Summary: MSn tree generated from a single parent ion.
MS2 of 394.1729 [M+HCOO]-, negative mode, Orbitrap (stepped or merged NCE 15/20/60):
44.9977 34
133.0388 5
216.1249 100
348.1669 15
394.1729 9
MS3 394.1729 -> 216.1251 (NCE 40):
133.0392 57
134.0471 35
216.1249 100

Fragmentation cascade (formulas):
C17H24N5O6- -(C6H10O6)-> C11H14N5-
1. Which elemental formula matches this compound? C16H23N5O4
2. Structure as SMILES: OCC1OC(n2cnc3c(NC4CCCCC4)ncnc32)C(O)C1O
3. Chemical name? N6-Cyclohexyladenosine
